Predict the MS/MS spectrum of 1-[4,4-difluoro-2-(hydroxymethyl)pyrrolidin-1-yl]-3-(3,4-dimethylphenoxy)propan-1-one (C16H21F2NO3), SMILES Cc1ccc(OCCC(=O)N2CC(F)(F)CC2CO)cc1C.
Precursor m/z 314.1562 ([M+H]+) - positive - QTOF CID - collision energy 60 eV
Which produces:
73.045 [4.8] C4H6F+ | 74.041 [4.1] C3H5FN+ | 77.039 [22.2] C6H5+ | 79.055 [27.7] C6H7+ | 80.051 [21.3] | 81.034 [7.9] C5H5O+ | 91.055 [11.7] C7H7+ | 100.020 [10.6] | 100.056 [18.0] C5H7FN+ | 103.055 [22.4] C8H7+ | 105.071 [100.0] C5H10FO+ | 107.086 [7.4] | 120.063 [28.0] C5H8F2N+ | 123.081 [6.8] | 135.081 [7.7] | 138.073 [4.9] C5H10F2NO+
